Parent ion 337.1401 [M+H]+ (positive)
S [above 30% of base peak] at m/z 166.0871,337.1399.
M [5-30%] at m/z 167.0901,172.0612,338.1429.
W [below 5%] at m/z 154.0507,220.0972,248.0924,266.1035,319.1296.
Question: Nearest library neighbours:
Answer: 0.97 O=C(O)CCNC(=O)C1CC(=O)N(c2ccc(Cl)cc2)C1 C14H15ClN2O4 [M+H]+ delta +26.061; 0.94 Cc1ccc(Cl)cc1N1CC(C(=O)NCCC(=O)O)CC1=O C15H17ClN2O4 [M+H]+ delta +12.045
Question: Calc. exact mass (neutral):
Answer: 336.1321
Question: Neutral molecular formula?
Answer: C16H20N2O6
Question: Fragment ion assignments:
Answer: 319.1296 C16H19N2O5+; 172.0612 C7H10NO4+; 166.0871 C9H12NO2+; 154.0507 C7H8NO3+
Question: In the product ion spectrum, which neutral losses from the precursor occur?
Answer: H2O (water) to 319.1296
Question: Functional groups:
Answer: carboxylic acid; amide; lactam; methoxy; benzene ring
Question: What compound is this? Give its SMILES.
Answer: COc1cc(OC)cc(N2CC(C(=O)NCCC(=O)O)CC2=O)c1
Question: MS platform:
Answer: Bruker timsTOF Pro 2
Question: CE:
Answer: 20 eV
Question: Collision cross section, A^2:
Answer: 182.5
